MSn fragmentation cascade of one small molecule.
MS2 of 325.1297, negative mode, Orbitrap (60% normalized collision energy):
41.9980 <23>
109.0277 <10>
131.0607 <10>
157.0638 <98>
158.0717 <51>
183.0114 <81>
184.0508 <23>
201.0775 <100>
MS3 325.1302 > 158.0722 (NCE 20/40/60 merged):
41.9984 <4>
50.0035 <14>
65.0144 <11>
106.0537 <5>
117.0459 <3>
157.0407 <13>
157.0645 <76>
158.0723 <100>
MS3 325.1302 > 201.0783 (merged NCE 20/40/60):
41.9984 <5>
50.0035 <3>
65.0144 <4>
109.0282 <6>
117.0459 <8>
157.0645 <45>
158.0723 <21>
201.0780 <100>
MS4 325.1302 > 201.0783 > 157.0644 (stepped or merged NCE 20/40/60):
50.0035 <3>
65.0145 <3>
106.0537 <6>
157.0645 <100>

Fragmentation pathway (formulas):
C17H17N4O3- -(C8H9NO3)-> C9H8N3-
C17H17N4O3- -(C7H8O2)-> C10H9N4O- -(CH2NO)-> C9H7N3-
{"adduct": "[M-H]-", "formula": "C17H18N4O3", "smiles": "c1cc(C(N)=O)nn1-c1ccc(NC(=O)C2CC3CCC2O3)cc1"}
